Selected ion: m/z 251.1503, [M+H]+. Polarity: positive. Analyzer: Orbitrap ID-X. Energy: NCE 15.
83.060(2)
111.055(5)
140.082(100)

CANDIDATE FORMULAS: C12H18N4O2 (+0.2 ppm), C12H26OS2 (+2.1 ppm), C7H19ClN8 (+3.6 ppm), C9H19FN4O3 (-4.4 ppm)
FORMULA: C12H18N4O2
RDBE: 6
GROUPS: urea
SMILES: O=C(NCc1nc(C2CC2)no1)NC1CCCC1
